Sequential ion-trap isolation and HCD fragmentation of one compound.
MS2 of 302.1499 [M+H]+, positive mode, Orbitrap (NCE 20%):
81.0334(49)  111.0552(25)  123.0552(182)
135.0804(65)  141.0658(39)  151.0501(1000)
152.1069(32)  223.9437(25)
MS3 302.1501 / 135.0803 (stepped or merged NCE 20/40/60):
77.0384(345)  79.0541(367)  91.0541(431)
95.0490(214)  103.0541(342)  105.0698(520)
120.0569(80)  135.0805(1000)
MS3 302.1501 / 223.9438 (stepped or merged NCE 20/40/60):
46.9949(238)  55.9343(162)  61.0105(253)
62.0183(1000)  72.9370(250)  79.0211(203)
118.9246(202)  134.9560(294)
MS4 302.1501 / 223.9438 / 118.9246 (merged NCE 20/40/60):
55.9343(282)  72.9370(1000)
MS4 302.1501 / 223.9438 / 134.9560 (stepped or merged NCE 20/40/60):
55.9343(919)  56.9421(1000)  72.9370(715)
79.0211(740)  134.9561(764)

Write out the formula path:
C16H20N3O3+, minus C7H9N3O2 gives C9H11O+
- Candidate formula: C16H19N3O3
- What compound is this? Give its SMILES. COc1ccc(CCNC(=O)Cn2nc(C)ccc2=O)cc1
